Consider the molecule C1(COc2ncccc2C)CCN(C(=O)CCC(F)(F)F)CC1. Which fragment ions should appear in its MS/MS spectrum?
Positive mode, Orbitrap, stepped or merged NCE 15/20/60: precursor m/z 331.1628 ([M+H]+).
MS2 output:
+++, 30-100% | 98.096 [C6H12N+], 222.110 [C10H15F3NO+]
++, 5-30% | 110.060 [C6H8NO+], 331.163 [C16H22F3N2O2+]
+, 0-5% | 125.021 [C4H4F3O+], 44.049 [C2H6N+]
